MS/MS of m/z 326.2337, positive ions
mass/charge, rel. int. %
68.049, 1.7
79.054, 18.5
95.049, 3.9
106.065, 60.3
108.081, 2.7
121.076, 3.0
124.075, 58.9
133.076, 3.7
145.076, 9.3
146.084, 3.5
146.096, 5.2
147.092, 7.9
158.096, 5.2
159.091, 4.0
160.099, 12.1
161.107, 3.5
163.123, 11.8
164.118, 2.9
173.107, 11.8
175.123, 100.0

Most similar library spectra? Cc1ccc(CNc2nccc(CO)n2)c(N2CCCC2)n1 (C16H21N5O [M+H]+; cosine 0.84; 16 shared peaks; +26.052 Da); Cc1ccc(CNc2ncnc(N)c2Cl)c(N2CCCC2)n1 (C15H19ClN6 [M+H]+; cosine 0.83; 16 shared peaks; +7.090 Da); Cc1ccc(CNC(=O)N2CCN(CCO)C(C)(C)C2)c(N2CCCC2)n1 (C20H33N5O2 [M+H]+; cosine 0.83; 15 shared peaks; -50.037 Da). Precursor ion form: [M+H]+. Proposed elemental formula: C19H27N5. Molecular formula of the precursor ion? C19H28N5+. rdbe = 9. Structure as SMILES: Cc1ccc(CNc2nccc(C(C)(C)C)n2)c(N2CCCC2)n1. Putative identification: 4-tert-butyl-N-{[6-methyl-2-(pyrrolidin-1-yl)pyridin-3-yl]methyl}pyrimidin-2-amine. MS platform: Orbitrap ID-X. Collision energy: NCE 60.
